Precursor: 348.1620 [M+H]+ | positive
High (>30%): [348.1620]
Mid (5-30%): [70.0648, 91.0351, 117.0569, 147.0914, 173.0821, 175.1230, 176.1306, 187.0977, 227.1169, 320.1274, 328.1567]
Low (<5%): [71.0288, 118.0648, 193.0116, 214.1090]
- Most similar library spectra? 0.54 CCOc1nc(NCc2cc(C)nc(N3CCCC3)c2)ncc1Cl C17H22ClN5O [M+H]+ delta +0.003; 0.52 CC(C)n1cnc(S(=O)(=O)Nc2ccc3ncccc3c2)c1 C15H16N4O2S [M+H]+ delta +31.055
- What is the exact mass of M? 347.1558
- Which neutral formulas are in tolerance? C12H22FN7O2S (+2.2 ppm), C17H19F2N5O (-3.0 ppm), C9H21ClF3N9 (-3.8 ppm); 27 CHNOPSFCl formulas within 5 ppm
- What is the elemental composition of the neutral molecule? C17H19F2N5O
- Proposed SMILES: C=CCC(F)(F)C(=O)N1CCN(c2cc(-c3cccnc3)[nH]n2)CC1
- MS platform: Orbitrap ID-X
- Energy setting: stepped or merged NCE 20/45/60
